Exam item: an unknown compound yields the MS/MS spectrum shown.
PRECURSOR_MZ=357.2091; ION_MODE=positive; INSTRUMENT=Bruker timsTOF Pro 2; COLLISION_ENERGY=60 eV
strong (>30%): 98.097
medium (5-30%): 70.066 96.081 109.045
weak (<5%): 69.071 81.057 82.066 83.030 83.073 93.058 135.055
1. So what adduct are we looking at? [M+H]+
2. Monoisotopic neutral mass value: 356.2012
3. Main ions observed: 109.045 C7H6F+; 98.097 C6H12N+; 70.066 C4H8N+
4. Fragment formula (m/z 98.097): C6H12N+
5. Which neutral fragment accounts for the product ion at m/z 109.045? C13H20N4O
6. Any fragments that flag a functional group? 109.045 = fluorobenzyl
7. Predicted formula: C20H25FN4O
8. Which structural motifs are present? tertiary amine, urea, benzene ring, pyridine, piperidine, aryl fluoride
9. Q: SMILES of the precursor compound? CN1CCC(N(Cc2ccccc2F)C(=O)NCc2ccncc2)CC1
